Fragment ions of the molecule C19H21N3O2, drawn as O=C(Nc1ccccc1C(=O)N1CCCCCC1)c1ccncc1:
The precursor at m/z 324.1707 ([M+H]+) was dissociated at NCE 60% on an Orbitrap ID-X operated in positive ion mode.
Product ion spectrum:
ABUNDANT, over 30%: 225.0660
LESS ABUNDANT, 5 to 30%: 197.0709 / 100.1119 / 106.0286
LOW ABUNDANCE, up to 5%: 146.0237
